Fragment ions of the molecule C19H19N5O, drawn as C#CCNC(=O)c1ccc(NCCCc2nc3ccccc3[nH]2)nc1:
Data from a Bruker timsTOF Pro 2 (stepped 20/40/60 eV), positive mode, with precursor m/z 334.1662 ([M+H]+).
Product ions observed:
+++ over 30%: [334.167, 159.092]
++ 5 to 30%: [317.140, 131.061, 123.092, 92.050]
+ up to 5%: [176.082, 119.061]
CCS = 182.6
